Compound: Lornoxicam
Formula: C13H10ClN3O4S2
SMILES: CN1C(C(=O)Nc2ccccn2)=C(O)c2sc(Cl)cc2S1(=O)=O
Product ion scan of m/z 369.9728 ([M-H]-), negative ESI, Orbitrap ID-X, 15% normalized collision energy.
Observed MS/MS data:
    170.9547[0.057]
    185.9777[0.301]
    306.0093[1.000]
    369.9710[0.061]
